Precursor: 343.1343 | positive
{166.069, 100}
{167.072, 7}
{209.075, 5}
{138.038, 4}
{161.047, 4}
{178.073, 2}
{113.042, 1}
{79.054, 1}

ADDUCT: [M+H]+
NEUTRAL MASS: 342.1263
CANDIDATE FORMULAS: C8H20ClFN10S (+1.3 ppm), C16H18N6OS (+2.2 ppm), C17H20F2O5 (-2.5 ppm), C21H20F2S (+4.8 ppm), C15H25F3OS2 (-8.4 ppm); 72 CHNOPSFCl formulas within 10 ppm
FORMULA: C16H18N6OS
FRAGMENTS: 209.075 C10H13N2OS+; 166.069 C9H12NS+; 138.038 C7H8NS+
SMILES: n1ccc(C)n2nc(C(=O)NCCc3nc4c(s3)CCCC4)nc12
INSTRUMENT: Bruker timsTOF Pro 2
COLLISION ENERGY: 40 eV
CCS: 185.2
